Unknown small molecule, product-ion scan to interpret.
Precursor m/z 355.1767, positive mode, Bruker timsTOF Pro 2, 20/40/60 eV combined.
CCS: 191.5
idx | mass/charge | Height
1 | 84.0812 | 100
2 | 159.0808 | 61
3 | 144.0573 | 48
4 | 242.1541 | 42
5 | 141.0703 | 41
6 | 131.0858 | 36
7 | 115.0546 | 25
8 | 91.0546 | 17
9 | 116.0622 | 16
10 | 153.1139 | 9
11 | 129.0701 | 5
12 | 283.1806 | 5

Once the [M+H]+ adduct is accounted for, M = 355.1767 - 1.0073 = 354.1694 Da.
Mass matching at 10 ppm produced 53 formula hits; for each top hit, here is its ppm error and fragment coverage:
C19H22N4O3 +0.7 ppm, 100%
C16H23FN4O4 -2.6 ppm, 99%
C13H23N8O2P +3.6 ppm, 100%
Parsimony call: C19H22N4O3 (+0.7 ppm, RDBE 11) beats C13H23N8O2P, which covers the fragments equally but needs more heteroatom kinds.
Proposed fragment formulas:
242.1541 C16H20NO+, loss of C3H3N3O2
159.0808 C11H11O+, loss of C8H12N4O2
144.0573 C8H6N3+, loss of C11H17NO3
141.0703 C11H9+, loss of C8H14N4O3
131.0858 C10H11+, loss of C9H12N4O3
116.0622 C9H8+, loss of C10H15N4O3
115.0546 C9H7+, loss of C10H16N4O3
91.0546 C7H7+, loss of C12H16N4O3; benzyl/tropylium
84.0812 C5H10N+, loss of C14H13N3O3; tetrahydropyridinium (piperidine type)
Bond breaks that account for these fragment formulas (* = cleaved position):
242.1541 *C1CCCN(C(=O)C2CC2c2cccc(C)c2)C1
159.0808 *C(=O)C1CC1c1cccc(C)c1
131.0858 *C1CC1c1cccc(C)c1
116.0622 *c1cccc(C2CC2*)c1
This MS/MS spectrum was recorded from Cc1cccc(C2CC2C(=O)N2CCCC(n3cc(C(=O)O)nn3)C2)c1, which has the formula C19H22N4O3.
